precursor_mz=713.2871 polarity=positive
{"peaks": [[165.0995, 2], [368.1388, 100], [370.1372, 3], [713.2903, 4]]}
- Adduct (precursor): [2M+Na]+
- Neutral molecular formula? C18H20FN3O3
- Assign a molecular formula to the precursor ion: C36H40F2N6NaO6+
- SMILES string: Cc1cc(F)cc2c(=O)c(C(=O)NCCC(=O)N3CCCC3)c[nH]c12
- Compound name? 6-fluoro-8-methyl-4-oxo-N-[3-oxo-3-(pyrrolidin-1-yl)propyl]-1,4-dihydroquinoline-3-carboxamide
- MS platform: Bruker timsTOF Pro 2
- Energy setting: stepped 20/40/60 eV
- Collision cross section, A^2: 247.9
